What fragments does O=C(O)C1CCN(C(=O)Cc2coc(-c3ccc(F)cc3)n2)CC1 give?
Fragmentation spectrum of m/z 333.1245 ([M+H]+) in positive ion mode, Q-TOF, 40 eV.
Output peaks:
84.081 : 31; 94.065 : 6; 95.030 : 9; 101.040 : 5; 110.060 : 8; 112.077 : 66; 121.045 : 100; 123.025 : 44; 128.072 : 9; 130.087 : 41; 148.057 : 34; 156.066 : 7; 166.087 : 3; 176.052 : 34; 178.066 : 2; 184.098 : 3; 194.081 : 3; 204.047 : 31; 212.092 : 21; 333.125 : 4
Ion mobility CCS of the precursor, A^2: 179.3
